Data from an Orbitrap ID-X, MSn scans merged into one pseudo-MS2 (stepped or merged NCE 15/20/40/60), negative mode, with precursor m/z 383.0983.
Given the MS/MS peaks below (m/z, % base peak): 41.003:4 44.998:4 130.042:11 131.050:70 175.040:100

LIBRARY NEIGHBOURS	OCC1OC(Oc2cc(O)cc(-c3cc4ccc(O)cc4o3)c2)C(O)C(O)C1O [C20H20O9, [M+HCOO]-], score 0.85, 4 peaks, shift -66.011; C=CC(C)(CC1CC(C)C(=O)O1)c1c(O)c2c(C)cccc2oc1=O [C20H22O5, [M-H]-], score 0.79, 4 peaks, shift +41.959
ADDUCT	[M+HCOO]-
FORMULA	C16H18O8
FRAGMENTS	175.040 C10H7O3-, 131.050 C9H7O-, 130.042 C9H6O-
CLASS	Coumarins and derivatives / Coumarin glycosides
NP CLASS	Shikimates and Phenylpropanoids; Coumarins; Simple coumarins
GROUPS	alcohol, glycoside, benzene ring
NAME	Gerberinside
SMILES	Cc1cccc2oc(=O)cc(OC3OC(CO)C(O)C(O)C3O)c12
MAIN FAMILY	Asteraceae
